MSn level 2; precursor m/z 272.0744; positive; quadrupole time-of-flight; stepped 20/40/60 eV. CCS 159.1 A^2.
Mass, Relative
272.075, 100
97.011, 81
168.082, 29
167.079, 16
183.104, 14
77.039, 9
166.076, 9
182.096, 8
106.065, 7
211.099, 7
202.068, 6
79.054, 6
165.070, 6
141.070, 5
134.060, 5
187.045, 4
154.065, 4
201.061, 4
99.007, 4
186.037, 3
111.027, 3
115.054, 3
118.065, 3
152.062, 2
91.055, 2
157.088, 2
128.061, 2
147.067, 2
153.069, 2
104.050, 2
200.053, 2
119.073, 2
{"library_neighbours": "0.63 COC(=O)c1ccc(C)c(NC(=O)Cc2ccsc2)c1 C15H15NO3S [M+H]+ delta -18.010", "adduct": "[M+H-CH3OH]+", "neutral_mass": "303.0929", "candidate_formulas": "C14H11F2N5O (+0.6 ppm), C16H17NO3S (+1.4 ppm), C16H15ClFN3 (-1.7 ppm), C12H17NO8 (-6.9 ppm), C14H16F3NOS (+9.5 ppm); 46 CHNOPSFCl formulas within 10 ppm", "formula": "C16H17NO3S", "fragments": "202.068 C12H12NS+, 201.061 C12H11NS+, 134.060 C8H8NO+, 106.065 C7H8N+, 97.011 C5H5S+, 77.039 C6H5+", "rdbe": "9", "groups": "ester; amide; methoxy; benzene ring; thiophene", "smiles": "COC(=O)c1ccc(C)c(NC(=O)CCc2cccs2)c1", "name": "methyl 4-methyl-3-[3-(thiophen-2-yl)propanamido]benzoate"}
